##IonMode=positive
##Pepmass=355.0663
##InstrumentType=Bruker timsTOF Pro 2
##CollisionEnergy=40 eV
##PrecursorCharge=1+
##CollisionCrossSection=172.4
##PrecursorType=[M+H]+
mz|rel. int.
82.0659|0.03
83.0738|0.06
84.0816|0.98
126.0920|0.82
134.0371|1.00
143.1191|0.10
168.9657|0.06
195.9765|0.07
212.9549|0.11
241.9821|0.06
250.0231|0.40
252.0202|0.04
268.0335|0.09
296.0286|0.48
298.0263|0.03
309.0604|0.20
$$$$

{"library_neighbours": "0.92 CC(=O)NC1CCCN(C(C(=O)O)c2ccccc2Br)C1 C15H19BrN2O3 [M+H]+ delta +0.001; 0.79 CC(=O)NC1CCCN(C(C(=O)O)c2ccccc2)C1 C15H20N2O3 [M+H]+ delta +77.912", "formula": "C15H19BrN2O3", "fragments": "134.0371 C8H6O2+, 126.0920 C7H12NO+, 84.0816 C5H10N+", "diagnostic_ions": "84.0816 = tetrahydropyridinium (piperidine type)", "smiles": "CC(=O)NC1CCCN(C(C(=O)O)c2cccc(Br)c2)C1"}
